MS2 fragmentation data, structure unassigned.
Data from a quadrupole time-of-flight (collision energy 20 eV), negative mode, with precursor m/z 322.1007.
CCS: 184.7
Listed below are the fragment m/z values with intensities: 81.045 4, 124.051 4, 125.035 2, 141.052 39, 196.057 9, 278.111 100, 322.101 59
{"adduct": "[M-H]-", "formula": "C15H15F2N3O3", "smiles": "CC(CNC(=O)c1c(C(=O)O)cnn1C)c1cc(F)cc(F)c1"}
